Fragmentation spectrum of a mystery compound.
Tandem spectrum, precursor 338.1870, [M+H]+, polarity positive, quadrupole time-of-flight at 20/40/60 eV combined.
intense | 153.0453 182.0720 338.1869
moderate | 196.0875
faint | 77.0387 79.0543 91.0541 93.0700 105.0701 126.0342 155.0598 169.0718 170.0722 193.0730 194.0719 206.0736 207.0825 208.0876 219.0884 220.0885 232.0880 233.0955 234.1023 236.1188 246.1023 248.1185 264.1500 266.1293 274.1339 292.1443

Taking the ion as [M+H]+, the neutral mass is 338.1870 - 1.0073 = 337.1797 Da.
Got 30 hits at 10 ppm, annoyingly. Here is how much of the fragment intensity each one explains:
C11H25FN7O2P +1.7 ppm, 94%
C20H23N3O2 +2.1 ppm, 91%
C10H21F2N9O2 +3.3 ppm, 70%
C17H24F5N -9.4 ppm, 69%
Parsimony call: C20H23N3O2 (+2.1 ppm, RDBE 11) beats C11H25FN7O2P, which covers the fragments equally but needs more heteroatom kinds.
Annotated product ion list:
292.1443 C18H18N3O+, loss of ethanol (C2H6O)
266.1293 C16H16N3O+, loss of C4H8O
196.0875 C12H10N3+, loss of C8H14O2
182.0720 C11H8N3+, loss of C9H16O2
153.0453 C10H5N2+, loss of C10H19NO2
Q: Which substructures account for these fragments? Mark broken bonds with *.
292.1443 *C1CC(O)C12CCN(c1cc(C#N)c3ccccc3n1)CC2
266.1293 *C(O)C1(*)CCN(c2cc(C#N)c3ccccc3n2)CC1
153.0453 *c1cc(C#N)c2ccccc2n1
These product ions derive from CCOC1CC(O)C12CCN(c1cc(C#N)c3ccccc3n1)CC2, molecular formula C20H23N3O2.
